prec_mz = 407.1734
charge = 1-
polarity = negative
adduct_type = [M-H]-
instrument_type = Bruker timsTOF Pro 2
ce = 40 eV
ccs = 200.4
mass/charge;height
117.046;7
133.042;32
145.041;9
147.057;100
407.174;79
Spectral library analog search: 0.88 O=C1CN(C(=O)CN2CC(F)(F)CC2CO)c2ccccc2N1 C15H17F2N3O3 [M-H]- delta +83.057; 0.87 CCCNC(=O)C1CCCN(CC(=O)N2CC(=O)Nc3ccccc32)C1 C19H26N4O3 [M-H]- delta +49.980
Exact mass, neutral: 408.1798
State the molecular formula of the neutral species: C22H24N4O4
RDBE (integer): 13
Resolved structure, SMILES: O=C1CN(C(=O)CN2CCN(Cc3ccc4c(c3)OCO4)CC2)c2ccccc2N1
